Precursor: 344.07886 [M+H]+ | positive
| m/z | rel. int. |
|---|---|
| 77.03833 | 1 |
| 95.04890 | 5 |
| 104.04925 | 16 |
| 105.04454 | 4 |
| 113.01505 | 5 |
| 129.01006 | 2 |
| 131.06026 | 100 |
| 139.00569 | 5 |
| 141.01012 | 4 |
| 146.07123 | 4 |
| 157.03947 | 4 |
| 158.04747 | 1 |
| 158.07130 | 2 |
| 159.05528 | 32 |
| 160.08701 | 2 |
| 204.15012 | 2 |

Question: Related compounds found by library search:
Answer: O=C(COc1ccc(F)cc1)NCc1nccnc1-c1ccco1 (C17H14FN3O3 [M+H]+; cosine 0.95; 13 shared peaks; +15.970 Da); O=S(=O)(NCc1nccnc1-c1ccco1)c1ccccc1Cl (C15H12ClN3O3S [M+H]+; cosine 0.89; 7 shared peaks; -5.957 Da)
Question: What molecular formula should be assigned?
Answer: C17H14ClN3O3
Question: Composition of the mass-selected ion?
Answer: C17H15ClN3O3+
Question: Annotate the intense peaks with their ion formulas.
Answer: 159.05528 C9H7N2O+; 131.06026 C8H7N2+; 113.01505 C6H6Cl+; 104.04925 C7H6N+; 95.04890 C6H7O+
Question: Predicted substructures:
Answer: amide, benzene ring, furan, aryl chloride
Question: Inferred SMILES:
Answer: O=C(COc1ccc(Cl)cc1)NCc1nccnc1-c1ccoc1
Question: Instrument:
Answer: Orbitrap ID-X
Question: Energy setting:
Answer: 60% (normalized)
